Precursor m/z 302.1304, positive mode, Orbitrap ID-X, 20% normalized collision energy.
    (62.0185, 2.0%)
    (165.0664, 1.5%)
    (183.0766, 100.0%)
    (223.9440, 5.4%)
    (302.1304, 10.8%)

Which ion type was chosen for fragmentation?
[M+H]+
Mass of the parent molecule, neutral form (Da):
301.1227
Possible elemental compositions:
C11H19F4N3S (-1.5 ppm), C16H16FN3O2 (+1.6 ppm), C14H21FNO3P (-3.9 ppm); 17 CHNOPSFCl formulas within 5 ppm
So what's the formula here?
C16H16FN3O2
Precursor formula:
C16H17FN3O2+
Annotation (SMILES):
Cc1nn(C)c(=O)c(C(=O)N2CCc3cccc(F)c32)c1C
